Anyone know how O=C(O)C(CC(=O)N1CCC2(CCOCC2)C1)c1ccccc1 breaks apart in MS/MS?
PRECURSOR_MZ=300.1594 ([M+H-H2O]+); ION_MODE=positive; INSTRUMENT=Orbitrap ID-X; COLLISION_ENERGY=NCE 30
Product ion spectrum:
```text
#1 45.033; 6 [C2H5O+]
#2 79.054; 6 [C6H7+]
#3 89.060; 5
#4 107.085; 14 [C8H11+]
#5 131.049; 9 [C9H7O+]
#6 138.091; 28 [C8H12NO+]
#7 140.107; 6 [C8H14NO+]
#8 142.123; 12 [C8H16NO+]
#9 150.091; 9 [C9H12NO+]
#10 168.102; 100 [C9H14NO2+]
#11 300.161; 30 [C18H22NO3+]
```
